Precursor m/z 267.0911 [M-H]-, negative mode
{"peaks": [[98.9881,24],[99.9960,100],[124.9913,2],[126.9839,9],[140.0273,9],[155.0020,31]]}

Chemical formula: C13H17ClN2O2
For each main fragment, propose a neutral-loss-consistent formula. 155.0020 C6H4ClN2O-, 126.9839 C5H2ClNO-, 99.9960 C4H3ClN-, 98.9881 C4H2ClN-
Can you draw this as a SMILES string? O=C(c1cc(Cl)c[nH]1)N(CC1CCOC1)C1CC1
Which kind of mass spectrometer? Bruker timsTOF Pro 2
Which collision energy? 40 eV
CCS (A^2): 163.1
